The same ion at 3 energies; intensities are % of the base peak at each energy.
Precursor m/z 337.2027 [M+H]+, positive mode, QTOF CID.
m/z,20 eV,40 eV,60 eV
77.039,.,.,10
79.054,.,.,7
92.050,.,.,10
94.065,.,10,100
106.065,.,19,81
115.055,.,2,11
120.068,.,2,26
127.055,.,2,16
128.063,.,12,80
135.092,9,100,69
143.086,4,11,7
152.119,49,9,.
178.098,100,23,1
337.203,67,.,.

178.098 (C9H12N3O+) is most intense at low collision energy but is overtaken by 94.065 (C6H8N+) at high collision energy.
1. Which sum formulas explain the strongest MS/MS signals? 178.098 C9H12N3O+, 152.119 C8H14N3+, 143.086 C11H11+, 135.092 C8H11N2+, 128.063 C10H8+, 127.055 C10H7+, 120.068 C7H8N2+, 115.055 C9H7+
2. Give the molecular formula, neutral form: C20H24N4O
3. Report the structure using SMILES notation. CN(C)c1cccc(CNC(=O)NCC2C3Cc4ccccc4C23)n1
4. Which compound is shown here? 3-({1H,1aH,6H,6aH-cyclopropa[a]inden-1-yl}methyl)-1-{[6-(dimethylamino)pyridin-2-yl]methyl}urea
